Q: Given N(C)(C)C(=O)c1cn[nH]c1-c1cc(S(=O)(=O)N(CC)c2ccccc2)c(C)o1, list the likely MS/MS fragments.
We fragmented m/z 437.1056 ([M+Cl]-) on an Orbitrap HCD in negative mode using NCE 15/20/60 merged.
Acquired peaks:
120.082 6
144.033 10
145.041 18
160.064 5
164.047 11
172.028 49
202.063 6
216.079 5
217.086 28
242.048 9
301.029 19
401.129 100
